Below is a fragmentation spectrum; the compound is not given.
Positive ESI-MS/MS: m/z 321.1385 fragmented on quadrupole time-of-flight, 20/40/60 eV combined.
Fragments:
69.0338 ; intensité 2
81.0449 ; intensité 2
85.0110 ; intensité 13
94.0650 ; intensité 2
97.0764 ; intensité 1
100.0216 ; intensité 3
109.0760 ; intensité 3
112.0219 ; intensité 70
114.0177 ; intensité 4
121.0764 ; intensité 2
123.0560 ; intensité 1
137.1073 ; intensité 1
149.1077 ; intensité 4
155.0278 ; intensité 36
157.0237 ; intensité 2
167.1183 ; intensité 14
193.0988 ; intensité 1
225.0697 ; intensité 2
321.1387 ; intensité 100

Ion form [M+H]+; neutral M computed as 321.1385 - 1.0073 = 320.1312.
10 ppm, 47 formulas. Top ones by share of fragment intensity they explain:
C15H20N4O2S +1.6 ppm, 98%
C12H21FN4O3S -1.9 ppm, 100%
C13H25N2O3PS -3.5 ppm, 98%
C14H25ClN2O2S -4.1 ppm, 95%
Equal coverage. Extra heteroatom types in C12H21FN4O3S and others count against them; C15H20N4O2S stands (+1.6 ppm, RDBE 8).
Main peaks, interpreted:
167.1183 C9H15N2O+, loss of C6H6N2OS
155.0278 C6H7N2OS+, loss of C9H14N2O
149.1077 C9H13N2+, loss of C6H8N2O2S
112.0219 C5H6NS+, loss of C10H15N3O2
100.0216 C4H6NS+, loss of C11H15N3O2
Substructures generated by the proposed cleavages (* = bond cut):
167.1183 *C1CCOC1c1cnn(CC)c1
155.0278 *C(=O)NCc1scnc1C
112.0219 *Cc1scnc1C
100.0216 *c1scnc1C
Conclusion: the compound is O=C(NCc1scnc1C)C1CCOC1c1cnn(CC)c1, formula C15H20N4O2S.
